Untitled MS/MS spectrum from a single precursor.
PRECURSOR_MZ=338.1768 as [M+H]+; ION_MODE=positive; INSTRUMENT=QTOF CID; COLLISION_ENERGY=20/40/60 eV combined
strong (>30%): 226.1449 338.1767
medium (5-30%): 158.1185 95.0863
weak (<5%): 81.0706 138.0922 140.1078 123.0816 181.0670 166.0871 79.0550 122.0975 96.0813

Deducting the [M+H]+ adduct from the precursor gives 338.1768 - 1.0073 = 337.1695 Da.
34 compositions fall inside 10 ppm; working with C18H24FNO4 (+1.7 ppm; RDBE 7).
Main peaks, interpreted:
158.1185 C8H16NO2+, loss of C10H9FO2
140.1078 C8H14NO+, loss of C10H11FO3
95.0863 C7H11+, loss of C11H14FNO4
81.0706 C6H9+, loss of C12H16FNO4
Portions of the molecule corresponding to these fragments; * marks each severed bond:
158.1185 *N1CCC(CCC(=O)O)CC1
Match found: C18H24FNO4 / O=C(O)CCC1CCN(C(=O)CCCOc2ccc(F)cc2)CC1
